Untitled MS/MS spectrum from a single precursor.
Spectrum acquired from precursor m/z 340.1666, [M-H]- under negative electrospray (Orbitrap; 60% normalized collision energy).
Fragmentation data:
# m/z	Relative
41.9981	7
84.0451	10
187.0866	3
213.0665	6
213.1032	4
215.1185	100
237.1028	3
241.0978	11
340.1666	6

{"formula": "C19H23N3O3", "smiles": "Cc1oc2nc3c(c(NC(=O)CN4CCCC4=O)c2c1C)CCCC3", "name": "Coluracetam"}
